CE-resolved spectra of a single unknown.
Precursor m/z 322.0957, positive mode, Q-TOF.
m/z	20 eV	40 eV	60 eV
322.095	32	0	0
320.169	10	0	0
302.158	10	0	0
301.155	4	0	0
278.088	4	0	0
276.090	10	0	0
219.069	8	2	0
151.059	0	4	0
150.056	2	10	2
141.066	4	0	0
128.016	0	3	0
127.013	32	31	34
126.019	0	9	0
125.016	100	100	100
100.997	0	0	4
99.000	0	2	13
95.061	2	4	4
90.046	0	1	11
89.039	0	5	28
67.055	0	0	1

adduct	[M+H]+
fragments	276.090 C14H15ClN3O+, 125.016 C7H6Cl+, 90.046 C7H6+, 89.039 C7H5+
formula	C15H16ClN3O3
smiles	n1cc(C)cn1CC(=O)N(CC(=O)O)Cc1ccc(Cl)cc1
